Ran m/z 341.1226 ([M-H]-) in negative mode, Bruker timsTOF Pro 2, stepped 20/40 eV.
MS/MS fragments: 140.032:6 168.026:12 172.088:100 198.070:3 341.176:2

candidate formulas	C17H23FO4S (-0.7 ppm), C18H16F2N4O (+1.9 ppm), C13H22F3N2O3P (-6.2 ppm), C20H19FO4 (+9.2 ppm); 70 CHNOPSFCl formulas within 10 ppm
formula	C18H16F2N4O
smiles	Cc1cc(NC(=O)NCc2ccc(F)c(F)c2)nn1-c1ccccc1
